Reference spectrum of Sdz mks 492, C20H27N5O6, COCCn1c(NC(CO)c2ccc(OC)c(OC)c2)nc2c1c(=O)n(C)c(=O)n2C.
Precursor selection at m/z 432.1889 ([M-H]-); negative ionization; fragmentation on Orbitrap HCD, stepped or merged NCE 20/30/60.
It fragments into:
mz_values: [133.0166, 148.0402, 164.0338, 179.0572, 193.0601, 205.0726, 207.0882, 237.0986, 313.0876, 340.1038, 342.1189, 370.1502, 372.1298, 400.1609, 402.1766, 432.1869]
intensity_values: [5, 8, 6, 86, 18, 13, 23, 20, 5, 8, 13, 60, 6, 6, 7, 100]
